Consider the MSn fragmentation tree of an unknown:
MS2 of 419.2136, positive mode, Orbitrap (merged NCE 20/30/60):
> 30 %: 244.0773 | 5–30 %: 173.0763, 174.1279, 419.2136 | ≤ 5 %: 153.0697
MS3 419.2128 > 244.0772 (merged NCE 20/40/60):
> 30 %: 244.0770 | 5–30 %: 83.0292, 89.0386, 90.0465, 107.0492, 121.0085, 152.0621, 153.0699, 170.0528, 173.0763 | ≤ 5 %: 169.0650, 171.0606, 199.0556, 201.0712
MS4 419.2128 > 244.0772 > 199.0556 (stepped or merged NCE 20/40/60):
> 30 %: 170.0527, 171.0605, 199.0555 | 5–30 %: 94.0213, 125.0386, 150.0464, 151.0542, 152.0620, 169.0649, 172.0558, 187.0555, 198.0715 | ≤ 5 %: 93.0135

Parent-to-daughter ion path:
C26H28FN2O2+ -(C12H17N)-> C14H11FNO2+ -(CH3NO)-> C13H8FO+
Precursor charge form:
[M+H]+
Which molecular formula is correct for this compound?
C26H27FN2O2
So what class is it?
Benzenoids > Benzene and substituted derivatives > Diphenylethers
Proper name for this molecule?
Aticaprant
Structural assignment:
c1cc(Oc2ccc(C(N)=O)cc2F)ccc1CN1CCCC1c1cc(C)cc(C)c1
